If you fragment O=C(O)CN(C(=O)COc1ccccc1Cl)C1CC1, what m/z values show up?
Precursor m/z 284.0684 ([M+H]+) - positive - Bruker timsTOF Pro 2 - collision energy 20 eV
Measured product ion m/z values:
- faint, up to 5%: 70.0653 [C4H8N+] 77.0392 [C6H5+] 105.0338 [C7H5O+] 111.0004 [C6H4Cl+] 169.0414
- moderate, 5 to 30%: 100.0762 [C5H10NO+] 113.0158 [C6H6Cl+] 116.0711 [C5H10NO2+] 210.0685 [C11H13ClNO+] 238.0629 [C12H13ClNO2+] 256.0738 [C12H15ClNO3+] 284.0684 [C13H15ClNO4+]
- intense, over 30%: 128.0711 [C6H10NO2+] 141.0108 [C7H6ClO+]
